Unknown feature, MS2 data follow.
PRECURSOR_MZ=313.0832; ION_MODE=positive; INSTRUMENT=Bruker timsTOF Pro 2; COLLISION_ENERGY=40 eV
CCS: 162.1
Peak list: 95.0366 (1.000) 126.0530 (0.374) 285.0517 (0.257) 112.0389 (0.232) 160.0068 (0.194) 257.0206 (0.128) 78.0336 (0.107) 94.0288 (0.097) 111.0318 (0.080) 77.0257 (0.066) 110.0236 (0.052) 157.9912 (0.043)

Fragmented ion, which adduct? [M+H]+. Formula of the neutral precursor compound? C11H15F3N2O3S. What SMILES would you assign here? CCOc1ccc(S(=O)(=O)N(CC)CC(F)(F)F)cn1. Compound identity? 6-ethoxy-N-ethyl-N-(2,2,2-trifluoroethyl)pyridine-3-sulfonamide.
